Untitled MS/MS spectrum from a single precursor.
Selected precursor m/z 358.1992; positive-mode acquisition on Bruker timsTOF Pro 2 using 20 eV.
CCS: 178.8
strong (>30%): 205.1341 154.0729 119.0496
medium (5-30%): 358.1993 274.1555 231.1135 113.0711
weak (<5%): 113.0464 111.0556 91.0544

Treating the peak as [M+H]+ leaves a neutral of 358.1992 - 1.0073 = 357.1919 Da.
For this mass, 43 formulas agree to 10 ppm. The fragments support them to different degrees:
C12H26F3N7S -0.9 ppm, 99%
C14H24FN7O3 -1.5 ppm, 100%
C17H23N7O2 +1.7 ppm, 100%
C17H31N3OS2 +3.0 ppm, 99%
Tie-break: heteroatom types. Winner C17H23N7O2 (+1.7 ppm, RDBE 10); runner-up C14H24FN7O3 needs more element kinds.
Formulas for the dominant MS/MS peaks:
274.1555 C15H20N3O2+, loss of C2H4N4
231.1135 C13H15N2O2+, loss of C4H9N5
205.1341 C12H17N2O+, loss of C5H7N5O
154.0729 C5H8N5O+, loss of C12H16N2O
119.0496 C8H7O+, loss of C9H17N7O
113.0711 C5H9N2O+, loss of C12H15N5O
91.0544 C7H7+, loss of C10H17N7O2
In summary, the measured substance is Cc1ccc(C(=O)N2CCN(C(=O)NC(C)c3nnnn3C)CC2)cc1, of composition C17H23N7O2.
